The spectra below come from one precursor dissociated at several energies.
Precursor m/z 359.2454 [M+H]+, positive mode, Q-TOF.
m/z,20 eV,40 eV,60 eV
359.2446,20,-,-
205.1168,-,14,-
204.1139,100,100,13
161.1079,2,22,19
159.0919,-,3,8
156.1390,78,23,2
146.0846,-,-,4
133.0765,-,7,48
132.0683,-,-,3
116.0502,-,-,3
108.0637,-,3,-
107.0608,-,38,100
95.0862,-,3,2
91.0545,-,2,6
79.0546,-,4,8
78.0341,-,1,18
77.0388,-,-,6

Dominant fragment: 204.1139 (C11H14N3O+) at low energy, 107.0608 (C6H7N2+) at high energy.
1. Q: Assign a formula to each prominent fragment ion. 204.1139 C11H14N3O+, 161.1079 C10H13N2+, 156.1390 C9H18NO+, 133.0765 C8H9N2+, 107.0608 C6H7N2+, 78.0341 C5H4N+
2. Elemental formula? C20H30N4O2
3. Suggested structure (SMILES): C1(C2(COC)CN(C(=O)NC3CCN(c4ccccn4)CC3)C2)CCC1
